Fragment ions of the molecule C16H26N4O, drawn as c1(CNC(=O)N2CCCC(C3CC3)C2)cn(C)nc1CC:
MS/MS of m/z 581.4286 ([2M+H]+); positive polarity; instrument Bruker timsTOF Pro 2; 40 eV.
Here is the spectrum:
111.092 48 C6H11N2+
123.092 2 C7H11N2+
152.107 5 C9H14NO+
166.098 19 C8H12N3O+
291.219 100 C16H27N4O+
